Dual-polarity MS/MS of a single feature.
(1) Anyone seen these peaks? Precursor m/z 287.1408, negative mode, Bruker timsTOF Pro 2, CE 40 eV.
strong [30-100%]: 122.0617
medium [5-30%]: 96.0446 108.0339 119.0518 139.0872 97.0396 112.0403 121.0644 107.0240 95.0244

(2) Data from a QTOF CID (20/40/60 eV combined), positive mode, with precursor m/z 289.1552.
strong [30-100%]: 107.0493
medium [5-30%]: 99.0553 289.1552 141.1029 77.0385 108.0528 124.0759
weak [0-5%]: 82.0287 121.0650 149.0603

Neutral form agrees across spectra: 288.1481 from 287.1408 as [M-H]-; 288.1479 from 289.1552 as [M+H]+.
Provide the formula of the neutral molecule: C16H20N2O3
What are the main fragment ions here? from the [M-H]- precursor, 139.0872 C7H11N2O-, 122.0617 C7H8NO-, 119.0518 C8H7O-, 108.0339 C5H4N2O-, 96.0446 C5H6NO-
What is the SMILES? Oc1ccc(CCC(=O)NCc2cc(C(C)C)no2)cc1
